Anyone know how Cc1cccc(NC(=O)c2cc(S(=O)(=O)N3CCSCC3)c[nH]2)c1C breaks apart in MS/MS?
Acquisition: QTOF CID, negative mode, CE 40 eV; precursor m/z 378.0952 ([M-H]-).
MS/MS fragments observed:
{81.021, 0.03}
{128.989, 0.18} C4H3NO2S-
{212.096, 1.00} C13H12N2O-
{228.090, 0.06}
{231.026, 0.22} C8H11N2O2S2-
{276.057, 0.09}
{378.094, 0.37} C17H20N3O3S2-
Collision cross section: 195.7
